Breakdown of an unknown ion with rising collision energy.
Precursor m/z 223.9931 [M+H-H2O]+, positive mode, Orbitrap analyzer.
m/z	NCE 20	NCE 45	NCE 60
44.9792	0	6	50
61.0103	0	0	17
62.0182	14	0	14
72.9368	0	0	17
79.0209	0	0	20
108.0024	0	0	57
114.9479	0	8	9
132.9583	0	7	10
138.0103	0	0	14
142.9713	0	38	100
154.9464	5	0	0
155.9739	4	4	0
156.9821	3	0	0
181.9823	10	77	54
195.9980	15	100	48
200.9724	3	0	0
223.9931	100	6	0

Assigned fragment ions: 195.9980 C9H7ClNS+, 181.9823 C8H5ClNS+
What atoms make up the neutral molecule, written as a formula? C10H8ClNO2S
Inferred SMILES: O=C(O)CCc1nc2cc(Cl)ccc2s1
